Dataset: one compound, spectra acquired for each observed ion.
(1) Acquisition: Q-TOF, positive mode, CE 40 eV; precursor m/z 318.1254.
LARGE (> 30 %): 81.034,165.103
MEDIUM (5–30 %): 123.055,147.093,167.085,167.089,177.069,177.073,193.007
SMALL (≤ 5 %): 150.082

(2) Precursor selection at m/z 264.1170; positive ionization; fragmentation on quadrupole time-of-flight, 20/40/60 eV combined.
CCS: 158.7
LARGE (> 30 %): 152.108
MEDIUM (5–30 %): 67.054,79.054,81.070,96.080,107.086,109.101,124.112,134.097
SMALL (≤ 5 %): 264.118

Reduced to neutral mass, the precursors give 295.1362 from 318.1254 as [M+Na]+; 295.1359 from 264.1170 as [M+H-CH3OH]+.
{"formula": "C14H21N3O2S", "fragments": "from the [M+Na]+ precursor, 193.007 C8H5N2O2S+; 165.103 C9H13N2O+; 147.093 C9H11N2+; 123.055 C6H7N2O+; 81.034 C5H5O+", "smiles": "C(OC)c1csc(NC(=O)N2CCCC2C2CCC2)n1"}
